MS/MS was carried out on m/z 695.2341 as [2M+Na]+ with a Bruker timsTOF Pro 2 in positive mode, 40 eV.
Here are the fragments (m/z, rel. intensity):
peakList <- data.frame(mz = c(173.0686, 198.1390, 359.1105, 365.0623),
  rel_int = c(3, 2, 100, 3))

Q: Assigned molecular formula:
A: C18H16N4O3
Q: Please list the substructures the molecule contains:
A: amide; benzene ring
Q: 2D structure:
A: CCn1nc(C(=O)Nc2ccc(C(N)=O)cc2)c2ccccc2c1=O
Q: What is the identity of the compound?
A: N-(4-carbamoylphenyl)-3-ethyl-4-oxo-3,4-dihydrophthalazine-1-carboxamide
